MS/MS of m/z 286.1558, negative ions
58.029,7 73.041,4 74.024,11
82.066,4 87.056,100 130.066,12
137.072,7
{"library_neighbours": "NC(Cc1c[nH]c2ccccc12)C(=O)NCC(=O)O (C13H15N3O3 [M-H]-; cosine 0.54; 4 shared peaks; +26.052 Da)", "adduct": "[M-H]-", "neutral_mass": "287.1634", "candidate_formulas": "C16H21N3O2 (-1.0 ppm), C13H25ClF3N (+1.1 ppm), C11H21F4N3O (+3.5 ppm), C9H18FN9O (+4.3 ppm); 9 CHNOPSFCl formulas within 5 ppm", "formula": "C16H21N3O2", "precursor_ion": "C16H20N3O2-", "fragments": "137.072 C7H9N2O-; 130.066 C9H8N-; 87.056 C3H7N2O-; 82.066 C5H8N-; 58.029 C2H4NO-", "name": "(2R)-2-amino-1-(3-hydroxypiperidin-1-yl)-3-(1H-indol-3-yl)propan-1-one", "smiles": "NC(Cc1c[nH]c2ccccc12)C(=O)N1CCCC(O)C1", "instrument": "Orbitrap ID-X", "collision_energy": "NCE 60%"}
